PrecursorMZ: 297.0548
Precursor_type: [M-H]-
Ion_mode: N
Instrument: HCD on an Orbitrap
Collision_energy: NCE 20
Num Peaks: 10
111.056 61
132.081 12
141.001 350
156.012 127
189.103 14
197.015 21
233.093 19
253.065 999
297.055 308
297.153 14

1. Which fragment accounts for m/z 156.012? C6H6NO2S-
2. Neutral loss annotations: CO2 (carbon dioxide) to 253.065
3. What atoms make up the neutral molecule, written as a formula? C12H14N2O5S
4. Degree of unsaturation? 7
5. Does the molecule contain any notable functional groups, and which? carboxylic acid, amide, sulfonamide, benzene ring
6. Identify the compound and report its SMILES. O=C(CNS(=O)(=O)c1ccc(C(=O)O)cc1)NC1CC1
